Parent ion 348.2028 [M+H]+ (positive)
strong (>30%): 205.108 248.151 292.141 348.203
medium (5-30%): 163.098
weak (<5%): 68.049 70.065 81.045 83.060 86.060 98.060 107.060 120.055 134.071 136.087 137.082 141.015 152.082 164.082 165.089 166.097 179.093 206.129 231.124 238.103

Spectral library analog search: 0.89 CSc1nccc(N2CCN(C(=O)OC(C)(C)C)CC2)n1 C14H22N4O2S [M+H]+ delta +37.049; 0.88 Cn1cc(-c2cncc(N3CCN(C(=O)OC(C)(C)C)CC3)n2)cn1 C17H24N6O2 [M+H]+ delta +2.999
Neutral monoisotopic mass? 347.1957
Which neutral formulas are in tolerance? C17H25N5O3 (-0.6 ppm), C13H29F3N3O2P (+1.7 ppm), C12H26ClN9O (+1.8 ppm); 13 CHNOPSFCl formulas within 5 ppm
Formula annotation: C17H25N5O3
Annotate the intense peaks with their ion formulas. 292.141 C13H18N5O3+; 248.151 C12H18N5O+; 205.108 C10H13N4O+; 164.082 C8H10N3O+; 163.098 C8H11N4+
Please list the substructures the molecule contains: lactam, carbamate, piperazine
Proposed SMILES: CC(C)(C)OC(=O)N1CCN(c2cncc(N3CCCC3=O)n2)CC1
MS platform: Orbitrap ID-X
CE: NCE 20/30/60 merged
